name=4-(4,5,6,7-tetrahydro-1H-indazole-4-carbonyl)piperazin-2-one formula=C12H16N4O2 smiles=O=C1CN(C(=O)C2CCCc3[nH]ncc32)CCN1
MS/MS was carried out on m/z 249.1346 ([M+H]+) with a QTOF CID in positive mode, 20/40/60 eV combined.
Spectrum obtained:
# strong, 30-100%
121.076 [C7H9N2+],249.135 [C12H17N4O2+]
# medium, 5-30%
192.114 [C10H14N3O+],94.065 [C6H8N+],221.140 [C11H17N4O+]
# weak, 0-5%
77.038,81.045 [C4H5N2+],95.073 [C6H9N+],81.057 [C5H7N+],80.050 [C5H6N+],149.072 [C8H9N2O+],93.045 [C5H5N2+]
Ion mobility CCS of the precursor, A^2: 162.2
